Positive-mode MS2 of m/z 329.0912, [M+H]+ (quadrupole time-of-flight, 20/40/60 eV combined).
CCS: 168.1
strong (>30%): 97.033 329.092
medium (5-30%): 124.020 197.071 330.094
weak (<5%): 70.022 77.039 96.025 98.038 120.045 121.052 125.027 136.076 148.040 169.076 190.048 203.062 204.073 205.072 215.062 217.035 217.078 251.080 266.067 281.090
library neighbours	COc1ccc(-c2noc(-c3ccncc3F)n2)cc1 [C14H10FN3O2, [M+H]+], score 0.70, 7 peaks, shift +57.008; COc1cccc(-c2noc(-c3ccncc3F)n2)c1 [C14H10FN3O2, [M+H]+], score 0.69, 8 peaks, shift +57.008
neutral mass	328.0835
candidate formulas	C10H18FN2O7P (+1.1 ppm), C15H12F4N2O2 (+1.3 ppm), C13H17N2O6P (+4.6 ppm), C19H17ClO3 (-8.2 ppm); 83 CHNOPSFCl formulas within 10 ppm
formula	C15H12F4N2O2
smiles	COc1ccccc1N(CC(F)(F)F)C(=O)c1ccncc1F
